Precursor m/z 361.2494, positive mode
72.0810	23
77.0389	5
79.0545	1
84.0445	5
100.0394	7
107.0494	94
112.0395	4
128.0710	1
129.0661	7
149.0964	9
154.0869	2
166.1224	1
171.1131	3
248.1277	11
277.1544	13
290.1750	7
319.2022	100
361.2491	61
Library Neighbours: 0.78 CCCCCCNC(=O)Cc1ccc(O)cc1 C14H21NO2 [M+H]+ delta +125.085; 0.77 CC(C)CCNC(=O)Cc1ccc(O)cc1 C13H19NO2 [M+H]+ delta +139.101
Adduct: [M+H]+
Candidate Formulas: C21H32N2O3 (+2.3 ppm), C19H34F2N2S (+2.9 ppm), C15H33N6O2P (+5.2 ppm); 21 CHNOPSFCl formulas within 10 ppm
Formula: C21H32N2O3
Diagnostic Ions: 107.0494 = hydroxybenzyl, 77.0389 = phenyl
Smiles: CC(CCc1ccc(OC(C)C)cc1)NC(=O)C1CC(=O)N(C(C)C)C1
Instrument: Bruker timsTOF Pro 2
Collision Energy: stepped 20/40/60 eV
Ccs: 184.5
